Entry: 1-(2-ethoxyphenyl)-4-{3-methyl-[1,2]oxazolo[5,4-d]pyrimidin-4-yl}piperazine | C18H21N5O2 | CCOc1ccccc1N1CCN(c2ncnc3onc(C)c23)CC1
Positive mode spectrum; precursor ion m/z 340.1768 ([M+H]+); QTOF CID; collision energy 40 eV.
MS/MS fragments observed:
150.067 (100)  177.079 (97)  176.083 (55)  203.093 (51)  149.073 (46)
122.072 (31)  83.061 (27)  136.077 (22)  148.088 (21)  120.046 (18)
107.062 (13)  164.108 (12)  135.065 (12)  118.066 (10)  147.057 (9)
107.025 (8)  134.060 (7)  81.046 (6)  123.056 (6)
